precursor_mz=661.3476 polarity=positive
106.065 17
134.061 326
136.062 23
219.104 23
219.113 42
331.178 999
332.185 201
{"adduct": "[2M+H]+", "neutral_mass": "330.1692", "formula": "C17H22N4O3", "fragments": "331.178 C17H23N4O3+, 219.113 C12H15N2O2+, 134.061 C8H8NO+", "smiles": "CCc1cnccc1C(=O)N1CCOC(c2nnc(C(C)C)o2)C1", "instrument": "Bruker timsTOF Pro 2", "collision_energy": "20/40/60 eV combined", "ccs": "258.4"}
